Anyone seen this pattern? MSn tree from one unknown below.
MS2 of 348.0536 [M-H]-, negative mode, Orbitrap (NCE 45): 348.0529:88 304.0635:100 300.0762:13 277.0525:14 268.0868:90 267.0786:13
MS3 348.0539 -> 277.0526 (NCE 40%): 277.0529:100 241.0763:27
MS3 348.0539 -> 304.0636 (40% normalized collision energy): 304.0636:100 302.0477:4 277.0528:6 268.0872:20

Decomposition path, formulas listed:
C19H11ClN3O2- -(CO2)-> C18H11ClN3-
{"formula": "C19H12ClN3O2", "smiles": "O=C(O)c1ccc2c(c1)nc(Nc1cccc(Cl)c1)c1ccncc12", "name": "Silmitasertib"}
